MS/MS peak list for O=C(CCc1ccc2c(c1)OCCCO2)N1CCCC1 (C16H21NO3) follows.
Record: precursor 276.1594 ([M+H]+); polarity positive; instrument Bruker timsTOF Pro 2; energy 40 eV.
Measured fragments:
mz | rel. int. | Ion
72.081 | 111 | C4H10N+
77.039 | 33 | C6H5+
79.055 | 26 | C6H7+
91.055 | 31 | C7H7+
107.049 | 61 | C7H7O+
115.054 | 23 | C9H7+
117.070 | 79 | C9H9+
123.044 | 94 | C7H7O2+
135.044 | 593 | C8H7O2+
135.081 | 59 | C9H11O+
163.076 | 999 | C10H11O2+
